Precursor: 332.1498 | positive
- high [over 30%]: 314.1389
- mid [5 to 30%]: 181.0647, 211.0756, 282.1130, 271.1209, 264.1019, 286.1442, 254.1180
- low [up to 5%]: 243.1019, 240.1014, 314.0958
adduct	[M+H]+
formula	C18H21NO5
class	Tazettine-type amaryllidaceae alkaloids
smiles	COC1C=CC23c4cc5c(cc4COC2(O)CN(C)C3C1)OCO5
name	Tazettine
instrument	Orbitrap ID-X
collision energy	NCE 30%
